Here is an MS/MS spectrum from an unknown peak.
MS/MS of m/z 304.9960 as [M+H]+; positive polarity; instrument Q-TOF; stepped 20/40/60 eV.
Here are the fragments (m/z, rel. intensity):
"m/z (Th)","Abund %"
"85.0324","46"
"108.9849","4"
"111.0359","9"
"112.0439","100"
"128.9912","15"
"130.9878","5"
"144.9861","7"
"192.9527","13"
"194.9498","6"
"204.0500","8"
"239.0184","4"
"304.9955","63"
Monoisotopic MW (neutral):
303.9885
Formula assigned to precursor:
C11H8ClF2N2O2S+
Label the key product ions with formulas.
192.9527 C6H3ClFO2S+, 111.0359 C5H4FN2+
What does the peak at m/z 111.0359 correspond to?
C5H4FN2+
Neutral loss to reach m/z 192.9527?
C5H5FN2
What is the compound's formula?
C11H7ClF2N2O2S
Double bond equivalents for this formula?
8
Substructures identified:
aniline nitrogen; sulfonamide; benzene ring; pyridine; aryl fluoride; aryl chloride
Translate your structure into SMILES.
O=S(=O)(Nc1ncccc1F)c1ccc(F)cc1Cl
